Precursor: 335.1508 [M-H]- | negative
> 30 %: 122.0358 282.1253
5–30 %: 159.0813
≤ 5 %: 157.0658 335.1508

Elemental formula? C19H20N4O2. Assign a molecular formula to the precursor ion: C19H19N4O2-. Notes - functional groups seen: amide; nitrile; benzene ring; furan; pyrazole. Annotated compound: N-[1-(2-cyanoethyl)-3-methyl-1H-pyrazol-5-yl]-3,4,7-trimethyl-1-benzofuran-2-carboxamide. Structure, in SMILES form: Cc1cc(NC(=O)c2oc3c(C)ccc(C)c3c2C)n(CCC#N)n1. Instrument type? Bruker timsTOF Pro 2. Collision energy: stepped 20/40/60 eV. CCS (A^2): 258.3.
